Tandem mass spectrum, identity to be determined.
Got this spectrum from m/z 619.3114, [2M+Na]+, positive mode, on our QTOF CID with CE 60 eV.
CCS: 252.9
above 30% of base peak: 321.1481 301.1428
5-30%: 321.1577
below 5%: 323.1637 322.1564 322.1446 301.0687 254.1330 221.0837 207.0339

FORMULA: C14H20F2N4O
GROUPS: urea, piperidine, pyrazole
SMILES: O=C(Nc1cnn(C(F)F)c1)N1CCC2(CCCC2)CC1
NAME: N-[1-(difluoromethyl)-1H-pyrazol-4-yl]-8-azaspiro[4.5]decane-8-carboxamide
